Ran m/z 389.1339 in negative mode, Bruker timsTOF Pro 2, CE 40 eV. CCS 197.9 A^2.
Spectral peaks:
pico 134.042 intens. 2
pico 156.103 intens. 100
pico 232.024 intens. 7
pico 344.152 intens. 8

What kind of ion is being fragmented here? [M-H]-
Formula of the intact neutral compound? C20H23FN2O3S
Top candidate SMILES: O=C(O)CCC1CCCN(C(=O)Cc2csc(Cc3ccc(F)cc3)n2)C1
